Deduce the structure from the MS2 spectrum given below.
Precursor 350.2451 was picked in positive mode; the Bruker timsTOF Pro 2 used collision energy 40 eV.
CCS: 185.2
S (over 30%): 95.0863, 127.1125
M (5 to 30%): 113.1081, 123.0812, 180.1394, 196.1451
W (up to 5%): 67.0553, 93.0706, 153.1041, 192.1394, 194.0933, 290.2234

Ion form [M+H]+; neutral M computed as 350.2451 - 1.0073 = 349.2378.
Accurate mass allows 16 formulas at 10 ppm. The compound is C19H31N3O3 (+3.7 ppm, 6 rings plus double bonds).
Annotated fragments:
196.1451 C10H18N3O+, loss of C9H14O2
194.0933 C9H12N3O2+, loss of C10H20O
192.1394 C12H18NO+, loss of C7H14N2O2
180.1394 C11H18NO+, loss of C8H14N2O2
127.1125 C8H15O+, loss of C11H17N3O2
123.0812 C8H11O+, loss of C11H21N3O2
113.1081 C6H13N2+, loss of C13H19NO3
95.0863 C7H11+, loss of C12H21N3O3
93.0706 C7H9+, loss of C12H23N3O3
Which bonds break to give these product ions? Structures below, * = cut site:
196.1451 *N1CCCN(Cc2cc(C)on2)CC1
127.1125 *C1(OC)CCCCCC1
123.0812 *C(=O)C1(*)CCCCCC1
113.1081 *CN1CCCN(*)CC1
Verdict: 1-(1-methoxycycloheptanecarbonyl)-4-[(5-methyl-1,2-oxazol-3-yl)methyl]-1,4-diazepane, formula C19H31N3O3, SMILES COC1(C(=O)N2CCCN(Cc3cc(C)on3)CC2)CCCCCC1.
